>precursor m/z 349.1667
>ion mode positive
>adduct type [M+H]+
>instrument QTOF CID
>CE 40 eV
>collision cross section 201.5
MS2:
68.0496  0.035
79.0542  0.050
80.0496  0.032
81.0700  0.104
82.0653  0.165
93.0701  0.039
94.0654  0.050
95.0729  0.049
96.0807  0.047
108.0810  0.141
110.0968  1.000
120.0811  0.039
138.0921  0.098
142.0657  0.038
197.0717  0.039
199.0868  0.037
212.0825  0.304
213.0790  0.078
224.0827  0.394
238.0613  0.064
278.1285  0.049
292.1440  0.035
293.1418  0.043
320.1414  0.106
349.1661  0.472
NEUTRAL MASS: 348.1586
FORMULA: C20H20N4O2
GROUPS: tertiary amine, benzene ring, pyridine, piperidine, pyrrolidine
NAME: 5-[3-(6-phenoxypyridin-3-yl)-1,2,4-oxadiazol-5-yl]-1-azabicyclo[3.2.1]octane
SMILES: O(c1ccccc1)c1ccc(-c2noc(C34CCCN(CC3)C4)n2)cn1
